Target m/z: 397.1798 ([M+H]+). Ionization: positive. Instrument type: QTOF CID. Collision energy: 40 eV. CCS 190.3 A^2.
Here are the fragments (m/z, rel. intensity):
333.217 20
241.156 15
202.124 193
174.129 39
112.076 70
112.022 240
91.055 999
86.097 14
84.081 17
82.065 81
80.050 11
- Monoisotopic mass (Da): 396.1719
- Precursor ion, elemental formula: C19H29N2O5S+
- Fragmentation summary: 112.022 C5H6NS+, 91.055 C7H7+, 82.065 C5H8N+
- What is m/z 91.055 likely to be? C7H7+
- Fragment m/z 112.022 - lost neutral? C14H23NO5
- Diagnostic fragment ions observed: 91.055 = benzyl/tropylium
- Determine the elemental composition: C19H28N2O5S
- Double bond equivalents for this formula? 7
- Which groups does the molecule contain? carboxylic acid, amide, sulfonamide, benzene ring, piperidine
- Give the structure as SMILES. CCC(C)C(NC(=O)C1CCN(S(=O)(=O)Cc2ccccc2)CC1)C(=O)O
- What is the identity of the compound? (2S,3S)-3-methyl-2-[(1-phenylmethanesulfonylpiperidin-4-yl)formamido]pentanoic acid
